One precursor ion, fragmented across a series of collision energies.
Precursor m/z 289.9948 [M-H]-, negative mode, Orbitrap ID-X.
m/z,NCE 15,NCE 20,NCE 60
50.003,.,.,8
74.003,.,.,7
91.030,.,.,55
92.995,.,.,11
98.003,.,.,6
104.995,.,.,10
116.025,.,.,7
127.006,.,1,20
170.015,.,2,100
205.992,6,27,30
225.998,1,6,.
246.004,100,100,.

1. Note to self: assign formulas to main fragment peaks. 246.004 C9H4ClF3N3-; 205.992 C9H2ClFN3-
2. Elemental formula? C10H5ClF3N3O2
3. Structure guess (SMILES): O=C(O)c1cnn(-c2ncccc2Cl)c1C(F)(F)F
